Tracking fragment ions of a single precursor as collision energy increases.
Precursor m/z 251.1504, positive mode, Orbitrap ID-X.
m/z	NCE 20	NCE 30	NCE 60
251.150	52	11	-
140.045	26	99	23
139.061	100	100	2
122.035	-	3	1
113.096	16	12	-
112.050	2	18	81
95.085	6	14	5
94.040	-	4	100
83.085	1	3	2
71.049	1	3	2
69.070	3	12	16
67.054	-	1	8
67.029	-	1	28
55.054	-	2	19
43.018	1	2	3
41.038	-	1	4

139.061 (C5H7N4O+) is most intense at low collision energy but is overtaken by 94.040 (C4H4N3+) at high collision energy.
ADDUCT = [M+H]+
FRAGMENTS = 139.061 C5H7N4O+, 113.096 C7H13O+, 95.085 C7H11+, 94.040 C4H4N3+, 69.070 C5H9+, 55.054 C4H7+
FORMULA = C12H18N4O2
NAME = 3-amino-N-(4-ethyloxan-4-yl)pyrazine-2-carboxamide
SMILES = c1(N)nccnc1C(=O)NC1(CC)CCOCC1
